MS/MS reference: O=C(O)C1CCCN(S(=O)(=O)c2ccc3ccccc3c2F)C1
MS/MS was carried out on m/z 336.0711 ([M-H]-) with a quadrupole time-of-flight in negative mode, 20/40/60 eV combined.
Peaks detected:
[125.0392, 242] C10H5-, [127.0548, 336] C10H7-, [140.0491, 110], [142.0658, 110], [145.0450, 164] C10H6F-, [181.1011, 69], [181.1054, 59], [191.0169, 364] C10H7O2S-, [272.0758, 999], [292.0801, 909] C15H15FNO2S-, [336.0691, 378] C16H15FNO4S-
Ion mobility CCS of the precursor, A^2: 180.9
